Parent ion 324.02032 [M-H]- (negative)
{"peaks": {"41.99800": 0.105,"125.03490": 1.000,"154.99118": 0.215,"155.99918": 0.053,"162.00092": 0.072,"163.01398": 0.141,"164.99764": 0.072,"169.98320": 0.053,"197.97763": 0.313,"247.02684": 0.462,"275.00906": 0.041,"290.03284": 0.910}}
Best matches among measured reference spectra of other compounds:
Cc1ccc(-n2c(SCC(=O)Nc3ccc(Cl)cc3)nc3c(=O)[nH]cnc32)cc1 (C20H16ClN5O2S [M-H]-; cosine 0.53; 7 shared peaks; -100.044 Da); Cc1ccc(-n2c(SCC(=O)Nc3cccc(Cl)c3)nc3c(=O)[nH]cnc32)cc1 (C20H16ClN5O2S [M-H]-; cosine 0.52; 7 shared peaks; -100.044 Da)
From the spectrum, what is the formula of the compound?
C13H12ClN3O3S
Main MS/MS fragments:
197.97763 C8H5ClNOS-; 169.98320 C7H5ClNS-; 162.00092 C8H4NOS-; 125.03490 C5H5N2O2-; 41.99800 CNO-
Unsaturation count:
9
Give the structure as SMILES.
O=C(CSCc1cc(=O)[nH]c(=O)[nH]1)Nc1ccc(Cl)cc1
MS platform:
Orbitrap ID-X
Energy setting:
NCE 30
